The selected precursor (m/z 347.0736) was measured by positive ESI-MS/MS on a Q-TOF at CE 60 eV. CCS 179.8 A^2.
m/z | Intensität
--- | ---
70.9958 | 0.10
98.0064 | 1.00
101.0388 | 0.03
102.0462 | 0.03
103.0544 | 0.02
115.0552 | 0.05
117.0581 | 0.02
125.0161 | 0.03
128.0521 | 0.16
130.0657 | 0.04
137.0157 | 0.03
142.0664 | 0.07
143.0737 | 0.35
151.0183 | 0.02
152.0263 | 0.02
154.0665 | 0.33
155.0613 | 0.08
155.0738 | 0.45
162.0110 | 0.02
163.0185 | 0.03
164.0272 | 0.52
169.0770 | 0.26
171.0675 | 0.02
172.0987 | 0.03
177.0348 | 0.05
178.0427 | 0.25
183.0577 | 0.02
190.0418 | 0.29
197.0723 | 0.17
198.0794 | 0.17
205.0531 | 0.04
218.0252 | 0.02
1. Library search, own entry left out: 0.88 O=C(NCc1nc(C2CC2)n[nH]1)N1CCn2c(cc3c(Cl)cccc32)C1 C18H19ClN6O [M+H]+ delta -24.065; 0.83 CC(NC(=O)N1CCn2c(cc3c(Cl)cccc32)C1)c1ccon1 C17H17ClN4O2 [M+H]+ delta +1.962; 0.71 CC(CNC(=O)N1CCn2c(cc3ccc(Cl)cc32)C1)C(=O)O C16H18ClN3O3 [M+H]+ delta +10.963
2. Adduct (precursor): [M+H]+
3. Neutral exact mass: 346.0655
4. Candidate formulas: C16H15ClN4OS (+2.4 ppm), C9H17F2N4O4PS (-3.7 ppm), C9H17ClF5N2O2P (+7.8 ppm); 118 CHNOPSFCl formulas within 10 ppm
5. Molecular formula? C16H15ClN4OS
6. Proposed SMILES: O=C(NCc1cscn1)N1CCn2c(cc3c(Cl)cccc32)C1
